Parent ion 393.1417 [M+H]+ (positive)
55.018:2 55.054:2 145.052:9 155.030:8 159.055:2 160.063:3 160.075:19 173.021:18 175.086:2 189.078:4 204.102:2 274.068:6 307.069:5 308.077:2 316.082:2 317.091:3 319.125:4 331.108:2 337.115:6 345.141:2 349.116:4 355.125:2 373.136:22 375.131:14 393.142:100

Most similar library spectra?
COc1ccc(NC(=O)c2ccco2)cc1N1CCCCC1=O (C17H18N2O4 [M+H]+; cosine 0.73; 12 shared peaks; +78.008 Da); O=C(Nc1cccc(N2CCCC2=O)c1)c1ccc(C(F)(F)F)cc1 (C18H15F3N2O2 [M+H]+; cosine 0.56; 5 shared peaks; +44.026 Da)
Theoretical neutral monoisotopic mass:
392.1348
Proposed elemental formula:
C20H19F3N2O3
Q: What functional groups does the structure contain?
amide; lactam; methoxy; benzene ring; trifluoromethyl
Elucidated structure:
COc1ccc(NC(=O)c2cccc(C(F)(F)F)c2)cc1N1CCCCC1=O
Known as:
N-[4-methoxy-3-(2-oxopiperidin-1-yl)phenyl]-3-(trifluoromethyl)benzamide
Which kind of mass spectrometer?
Orbitrap ID-X
Energy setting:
NCE 20/45/60 merged
